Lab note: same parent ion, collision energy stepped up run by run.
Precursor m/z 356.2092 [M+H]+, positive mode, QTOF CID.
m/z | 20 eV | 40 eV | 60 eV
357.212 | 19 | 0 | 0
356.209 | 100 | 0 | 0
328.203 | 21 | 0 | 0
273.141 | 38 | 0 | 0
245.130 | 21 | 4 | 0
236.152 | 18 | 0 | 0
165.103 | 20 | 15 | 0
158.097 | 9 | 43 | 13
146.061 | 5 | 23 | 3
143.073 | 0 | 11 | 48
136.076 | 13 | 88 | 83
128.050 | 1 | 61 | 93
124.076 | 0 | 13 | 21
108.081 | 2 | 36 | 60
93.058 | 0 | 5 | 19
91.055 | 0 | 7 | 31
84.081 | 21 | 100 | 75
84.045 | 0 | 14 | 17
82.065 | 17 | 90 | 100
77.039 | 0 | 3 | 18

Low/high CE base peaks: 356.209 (C19H26N5O2+) / 82.065 (C5H8N+).
Q: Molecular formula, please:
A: C19H25N5O2
Q: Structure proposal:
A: Cc1c(C(=O)N2CCOC(c3ccccc3)C2)nnn1C1CCNCC1
Q: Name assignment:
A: 4-[5-methyl-1-(piperidin-4-yl)-1H-1,2,3-triazole-4-carbonyl]-2-phenylmorpholine
